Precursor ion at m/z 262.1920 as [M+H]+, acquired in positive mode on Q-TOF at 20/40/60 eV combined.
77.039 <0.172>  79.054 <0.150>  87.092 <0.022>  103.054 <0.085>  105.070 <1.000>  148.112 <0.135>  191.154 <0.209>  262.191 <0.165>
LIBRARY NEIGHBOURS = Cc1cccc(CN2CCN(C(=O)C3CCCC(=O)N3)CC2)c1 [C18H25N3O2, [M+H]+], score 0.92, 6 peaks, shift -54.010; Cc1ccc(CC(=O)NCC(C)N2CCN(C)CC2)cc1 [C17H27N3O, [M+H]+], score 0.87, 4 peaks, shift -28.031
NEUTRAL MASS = 261.1841
CANDIDATE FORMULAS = C12H24FN3O2 (-2.0 ppm), C15H23N3O (+2.3 ppm), C8H20FN9 (+8.2 ppm); 5 CHNOPSFCl formulas within 10 ppm
FORMULA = C15H23N3O
SMILES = Cc1ccccc1CN1CCN(C(=O)C(C)N)CC1
